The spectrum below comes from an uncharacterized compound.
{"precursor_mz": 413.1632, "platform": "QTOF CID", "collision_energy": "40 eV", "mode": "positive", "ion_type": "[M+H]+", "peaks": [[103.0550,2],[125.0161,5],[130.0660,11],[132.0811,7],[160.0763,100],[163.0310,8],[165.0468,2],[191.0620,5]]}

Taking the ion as [M+H]+, the neutral mass is 413.1632 - 1.0073 = 412.1559 Da.
162 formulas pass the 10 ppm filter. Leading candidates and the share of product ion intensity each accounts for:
C18H22F2N4O5 +0.2 ppm, 100%
C23H25ClN2O3 +1.3 ppm, 100%
C22H25N2O4P +1.8 ppm, 100%
C21H24N4O3S -2.4 ppm, 100%
The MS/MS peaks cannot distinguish C23H25ClN2O3 from C18H22F2N4O5. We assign C23H25ClN2O3 (+1.3 ppm error, RDBE 12).
Reading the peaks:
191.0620 C12H12Cl+, loss of C11H14N2O3
163.0310 C10H8Cl+, loss of C13H18N2O3
160.0763 C10H10NO+, loss of C13H16ClNO2
132.0811 C9H10N+, loss of C14H16ClNO3
130.0660 C9H8N+, loss of C14H18ClNO3; indolylmethyl (quinolinium)
Structural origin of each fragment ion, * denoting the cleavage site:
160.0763 *Cc1c[nH]c2cccc(OC)c12
132.0811 *Cc1c[nH]c2cccc(*)c12
130.0660 *Cc1c[nH]c2cccc(*)c12
Solution: N-{[4-(4-chlorophenyl)oxan-4-yl]methyl}-2-(4-methoxy-1H-indol-3-yl)acetamide (C23H25ClN2O3), SMILES C1CC(CNC(=O)Cc2c[nH]c3cccc(OC)c23)(c2ccc(Cl)cc2)CCO1.
